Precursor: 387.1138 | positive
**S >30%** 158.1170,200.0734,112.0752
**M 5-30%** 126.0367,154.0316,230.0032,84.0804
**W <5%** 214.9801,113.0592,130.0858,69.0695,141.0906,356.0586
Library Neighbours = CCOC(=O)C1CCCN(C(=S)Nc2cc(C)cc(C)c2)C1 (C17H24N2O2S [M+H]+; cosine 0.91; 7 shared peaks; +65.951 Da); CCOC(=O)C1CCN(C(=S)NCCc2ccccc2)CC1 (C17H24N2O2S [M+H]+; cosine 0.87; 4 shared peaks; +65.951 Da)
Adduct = [M+H]+
Candidate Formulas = C17H23ClN2O4S (-0.5 ppm), C13H13F3N8O3 (+0.7 ppm), C13H24FN2O6PS (-3.0 ppm), C10H19F5N4O4S (+4.7 ppm); 83 CHNOPSFCl formulas within 5 ppm
Formula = C17H23ClN2O4S
Fragments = 200.0734 C9H14NO2S+; 158.1170 C8H16NO2+; 154.0316 C7H8NOS+; 126.0367 C6H8NS+; 112.0752 C6H10NO+
Diagnostic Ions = 84.0804 = tetrahydropyridinium (piperidine type)
Groups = ester, methoxy, aniline nitrogen, benzene ring, piperidine, aryl chloride
Smiles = CCOC(=O)C1CCN(C(=S)Nc2cc(OC)c(Cl)cc2OC)CC1
Instrument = Orbitrap ID-X
Collision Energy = 30% (normalized)
